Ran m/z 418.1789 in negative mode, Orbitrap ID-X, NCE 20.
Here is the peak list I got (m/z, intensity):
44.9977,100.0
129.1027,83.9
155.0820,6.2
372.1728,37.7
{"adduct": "[M+HCOO]-", "formula": "C20H24FN3O3", "fragments": "372.1728 C20H23FN3O3-; 155.0820 C7H11N2O2-; 129.1027 C6H13N2O-", "smiles": "CCCNC(=O)C(C)NC(=O)NCc1cccc(Oc2ccccc2F)c1", "name": "2-[({[3-(2-fluorophenoxy)phenyl]methyl}carbamoyl)amino]-N-propylpropanamide"}
